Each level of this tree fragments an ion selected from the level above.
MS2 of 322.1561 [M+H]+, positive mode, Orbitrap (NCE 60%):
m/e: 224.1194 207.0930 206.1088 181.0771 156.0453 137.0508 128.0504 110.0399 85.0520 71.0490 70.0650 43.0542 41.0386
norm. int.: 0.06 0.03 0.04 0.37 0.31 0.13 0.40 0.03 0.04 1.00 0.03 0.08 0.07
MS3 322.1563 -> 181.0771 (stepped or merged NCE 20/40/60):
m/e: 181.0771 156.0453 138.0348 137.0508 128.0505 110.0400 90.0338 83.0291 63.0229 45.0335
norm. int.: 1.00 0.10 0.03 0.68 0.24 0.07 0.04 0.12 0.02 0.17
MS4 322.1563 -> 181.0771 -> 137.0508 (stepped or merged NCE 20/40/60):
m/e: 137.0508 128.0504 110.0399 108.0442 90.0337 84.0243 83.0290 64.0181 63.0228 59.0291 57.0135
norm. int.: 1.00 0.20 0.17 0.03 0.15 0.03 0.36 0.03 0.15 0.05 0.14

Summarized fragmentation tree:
C16H21FN3O3+ -(C7H11NO2)-> C9H10FN2O+ -(C2H4O)-> C7H6FN2+
{"formula": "C16H20FN3O3", "smiles": "Cc1cnc(C(=O)N2CCN(C(=O)C3CCCO3)CC2)c(F)c1"}
